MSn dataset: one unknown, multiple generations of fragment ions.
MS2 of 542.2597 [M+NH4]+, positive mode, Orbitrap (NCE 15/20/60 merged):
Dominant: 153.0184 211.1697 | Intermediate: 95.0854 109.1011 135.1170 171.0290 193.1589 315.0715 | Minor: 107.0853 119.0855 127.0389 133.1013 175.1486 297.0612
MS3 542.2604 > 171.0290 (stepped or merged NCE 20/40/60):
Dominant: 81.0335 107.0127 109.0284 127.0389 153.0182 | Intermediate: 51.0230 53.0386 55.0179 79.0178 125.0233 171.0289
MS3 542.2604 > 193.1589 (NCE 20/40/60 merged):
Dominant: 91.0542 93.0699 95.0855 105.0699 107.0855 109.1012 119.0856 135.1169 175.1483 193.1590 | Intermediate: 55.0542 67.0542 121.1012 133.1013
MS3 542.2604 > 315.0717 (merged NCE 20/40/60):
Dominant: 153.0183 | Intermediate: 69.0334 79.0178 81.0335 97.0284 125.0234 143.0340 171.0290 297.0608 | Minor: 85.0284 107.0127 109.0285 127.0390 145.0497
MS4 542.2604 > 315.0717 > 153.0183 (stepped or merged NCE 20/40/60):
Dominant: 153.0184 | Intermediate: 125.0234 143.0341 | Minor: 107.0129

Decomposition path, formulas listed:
C26H40NO11+ -(C19H33NO6)-> C7H7O5+
C26H40NO11+ -(C13H19NO10)-> C13H21O+
C26H40NO11+ -(C13H25NO2)-> C13H15O9+ -(C6H10O5)-> C7H5O4+
- Which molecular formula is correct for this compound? C26H36O11
- Molecular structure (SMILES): CC1=CC(=O)CC(C)(C)C1CCC(C)OC1OC(COC(=O)c2cc(O)c(O)c(O)c2)C(O)C(O)C1O
